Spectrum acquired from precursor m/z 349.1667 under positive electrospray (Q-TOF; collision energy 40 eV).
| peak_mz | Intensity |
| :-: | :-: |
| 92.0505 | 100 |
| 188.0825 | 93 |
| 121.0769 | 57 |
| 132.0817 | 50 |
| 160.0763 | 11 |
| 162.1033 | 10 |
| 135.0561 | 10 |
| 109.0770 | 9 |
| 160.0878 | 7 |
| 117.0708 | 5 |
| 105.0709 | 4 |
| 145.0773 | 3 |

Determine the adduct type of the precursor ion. [M+H]+. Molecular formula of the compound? C20H20N4O2. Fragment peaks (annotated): 188.0825 C10H10N3O+; 160.0763 C10H10NO+; 132.0817 C9H10N+; 121.0769 C7H9N2+; 92.0505 C6H6N+. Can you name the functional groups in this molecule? amide; nitrile; benzene ring; pyridine. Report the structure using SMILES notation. N#CCCN(Cc1ccccn1)C(=O)C(=O)Nc1ccc2c(c1)CCC2.
